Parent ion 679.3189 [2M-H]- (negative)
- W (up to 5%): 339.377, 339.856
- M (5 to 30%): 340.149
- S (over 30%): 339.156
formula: C16H24N2O6
instrument: Bruker timsTOF Pro 2
collision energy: 20 eV
ccs: 263.7
